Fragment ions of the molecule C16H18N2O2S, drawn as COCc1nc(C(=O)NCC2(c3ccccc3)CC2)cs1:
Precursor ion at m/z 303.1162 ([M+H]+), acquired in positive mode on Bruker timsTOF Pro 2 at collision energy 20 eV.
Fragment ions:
103.0551 (90, C8H7+), 131.0861 (953, C10H11+), 141.0122 (815, C5H5N2OS+), 156.0119 (999, C6H6NO2S+), 173.0383 (982), 174.0350 (104), 271.0908 (113, C15H15N2OS+), 303.1174 (204, C16H19N2O2S+)
CCS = 171.2
